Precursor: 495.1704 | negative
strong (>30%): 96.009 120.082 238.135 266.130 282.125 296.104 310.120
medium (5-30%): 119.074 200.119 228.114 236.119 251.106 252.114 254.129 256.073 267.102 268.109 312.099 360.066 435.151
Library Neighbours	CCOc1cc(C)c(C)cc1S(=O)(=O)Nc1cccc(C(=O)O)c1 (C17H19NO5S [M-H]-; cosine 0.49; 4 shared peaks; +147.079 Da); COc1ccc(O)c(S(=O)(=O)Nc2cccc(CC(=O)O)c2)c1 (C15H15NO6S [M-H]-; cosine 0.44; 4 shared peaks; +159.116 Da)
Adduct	[M-H]-
Formula	C25H28N4O5S
Fragments	310.120 C17H16N3O3-, 282.125 C16H16N3O2-, 266.130 C16H16N3O-, 238.135 C15H16N3-, 120.082 C8H10N-
Rdbe	14
Groups	lactam, methoxy, aniline nitrogen, sulfonamide, benzene ring, pyrazole
Smiles	c1(-c2c(CCC)nn3c2NC(=O)CCC3=O)ccc(OC)c(S(=O)(=O)Nc2ccc(CC)cc2)c1
Instrument	Orbitrap ID-X
Collision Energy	60% (normalized)
